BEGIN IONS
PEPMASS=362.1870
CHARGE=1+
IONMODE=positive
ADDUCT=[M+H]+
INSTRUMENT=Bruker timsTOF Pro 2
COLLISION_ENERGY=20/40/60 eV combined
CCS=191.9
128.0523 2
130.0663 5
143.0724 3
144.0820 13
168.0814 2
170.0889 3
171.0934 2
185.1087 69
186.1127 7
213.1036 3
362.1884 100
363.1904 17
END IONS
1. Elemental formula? C22H23N3O2
2. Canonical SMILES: Cc1ccc2c(c1)OCCN2C(=O)Cc1c(C)nn(-c2ccccc2)c1C
